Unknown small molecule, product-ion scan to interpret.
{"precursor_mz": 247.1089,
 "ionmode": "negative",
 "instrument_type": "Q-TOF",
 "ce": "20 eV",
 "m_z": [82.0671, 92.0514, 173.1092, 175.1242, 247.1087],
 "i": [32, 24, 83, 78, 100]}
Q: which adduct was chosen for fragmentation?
[M-H]-
Molecular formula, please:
C13H16N2O3
Output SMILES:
Cc1cccc(C(=O)N2CCCCC2C(=O)O)n1
